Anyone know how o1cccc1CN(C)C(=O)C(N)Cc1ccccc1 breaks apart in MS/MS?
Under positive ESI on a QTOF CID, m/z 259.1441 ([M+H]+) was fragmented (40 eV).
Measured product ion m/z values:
69.0574  2 / 77.0393  5 / 78.0347  3 /
81.0336  100 / 82.0421  2 / 91.0547  18 /
93.0700  3 / 96.0445  9 / 97.0524  16 /
98.0599  8 / 103.0551  17 / 105.0699  14 /
109.0495  2 / 115.0553  2 / 117.0695  6 /
120.0813  43 / 134.0962  10 / 144.0829  2 /
155.0854  5 / 200.1063  16
Collision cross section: 159.9
